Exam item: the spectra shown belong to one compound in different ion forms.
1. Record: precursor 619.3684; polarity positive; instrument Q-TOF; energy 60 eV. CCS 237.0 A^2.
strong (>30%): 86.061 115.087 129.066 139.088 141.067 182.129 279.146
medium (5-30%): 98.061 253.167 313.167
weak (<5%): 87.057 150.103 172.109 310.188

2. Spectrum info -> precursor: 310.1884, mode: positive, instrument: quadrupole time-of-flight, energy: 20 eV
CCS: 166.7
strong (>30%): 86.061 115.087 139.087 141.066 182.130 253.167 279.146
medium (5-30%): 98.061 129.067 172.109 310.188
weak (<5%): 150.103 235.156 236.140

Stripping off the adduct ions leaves 309.1806 from 619.3684 as [2M+H]+; 309.1811 from 310.1884 as [M+H]+.
Give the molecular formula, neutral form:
C14H23N5O3
Main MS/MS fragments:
from the [M+H]+ precursor, 279.146 C13H19N4O3+, 253.167 C12H21N4O2+, 182.130 C9H16N3O+, 141.066 C6H9N2O2+, 115.087 C5H11N2O+
Give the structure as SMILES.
CNC(=O)NCCC(=O)N1CCOCC1c1c(C)n[nH]c1C
Compound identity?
1-{3-[3-(3,5-dimethyl-1H-pyrazol-4-yl)morpholin-4-yl]-3-oxopropyl}-3-methylurea
